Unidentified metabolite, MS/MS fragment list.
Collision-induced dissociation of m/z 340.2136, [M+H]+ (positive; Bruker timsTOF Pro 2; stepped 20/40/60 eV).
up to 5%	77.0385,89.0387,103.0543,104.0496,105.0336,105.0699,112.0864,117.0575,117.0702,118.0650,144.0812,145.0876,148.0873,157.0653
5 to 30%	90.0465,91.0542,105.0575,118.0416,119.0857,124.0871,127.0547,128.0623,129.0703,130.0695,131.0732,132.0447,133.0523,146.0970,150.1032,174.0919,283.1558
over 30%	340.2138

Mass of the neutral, [M+H]+ basis: 340.2136 - 1.0073 = 339.2063 Da
We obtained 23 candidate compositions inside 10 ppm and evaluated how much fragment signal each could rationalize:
C19H25N5O +1.2 ppm, 95%
C16H26FN5O2 -2.2 ppm, 84%
C17H30N3O2P -3.7 ppm, 84%
C16H29N5OS -8.7 ppm, 84%
Fragment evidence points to C19H25N5O; deviation +1.2 ppm, 10 rings plus double bonds.
Peak-by-peak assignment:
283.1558 C16H19N4O+, loss of C3H7N
150.1032 C8H12N3+, loss of C11H14N2O
146.0970 C10H12N+, loss of C9H14N4O
132.0447 C8H6NO+, loss of C11H20N4
129.0703 C10H9+, loss of C9H17N5O
128.0623 C10H8+, loss of C9H18N5O
118.0416 C6H4N3+, loss of C13H22N2O
Cleaved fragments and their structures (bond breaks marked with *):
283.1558 *C(=O)c1ccc(CNC2CCc3nc(CC)nn3C2)cc1
150.1032 *C1CCc2nc(CC)nn2C1
118.0416 *c1nc2n(n1)CC(*)CC2
Answer: C19H25N5O, C(C)c1nc2n(n1)CC(NCc1ccc(C(=O)NC3CC3)cc1)CC2
